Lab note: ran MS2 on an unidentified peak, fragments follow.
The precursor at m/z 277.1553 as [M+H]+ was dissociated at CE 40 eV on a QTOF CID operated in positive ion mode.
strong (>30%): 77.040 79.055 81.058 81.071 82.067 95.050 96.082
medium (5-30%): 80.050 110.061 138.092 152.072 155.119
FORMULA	C15H20N2O3
SMILES	CC(C)(C)c1cc(CN2C(=O)CC3(CCC3)C2=O)no1
